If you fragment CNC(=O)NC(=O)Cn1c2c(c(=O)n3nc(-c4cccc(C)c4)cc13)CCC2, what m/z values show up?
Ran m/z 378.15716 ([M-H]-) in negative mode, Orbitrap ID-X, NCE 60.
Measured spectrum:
>30%: m/z 41.99796 [CNO-]
5-30%: m/z 208.07537 235.09861 [C14H11N4-] 236.10638 261.08911 262.09680 264.11247 276.11239
